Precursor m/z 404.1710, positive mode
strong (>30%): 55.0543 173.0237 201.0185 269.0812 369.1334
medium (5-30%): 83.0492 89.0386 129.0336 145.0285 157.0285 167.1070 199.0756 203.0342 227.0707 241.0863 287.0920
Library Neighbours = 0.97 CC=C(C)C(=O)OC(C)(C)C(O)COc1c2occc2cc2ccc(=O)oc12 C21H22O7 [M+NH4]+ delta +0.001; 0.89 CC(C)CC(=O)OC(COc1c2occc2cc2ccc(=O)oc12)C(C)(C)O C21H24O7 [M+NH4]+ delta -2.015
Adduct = [M+NH4]+
Candidate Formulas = C17H19ClN8O (+0.4 ppm), C21H22O7 (+1.6 ppm), C15H23N4O6P (+4.3 ppm); 63 CHNOPSFCl formulas within 5 ppm
Formula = C21H22O7
Smiles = CC=C(C)C(=O)OC(COc1c2occc2cc2ccc(=O)oc12)C(C)(C)O
Name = Tomasin
Instrument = Orbitrap ID-X, MSn scans merged into one pseudo-MS2
Collision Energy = stepped or merged NCE 15/20/40/60
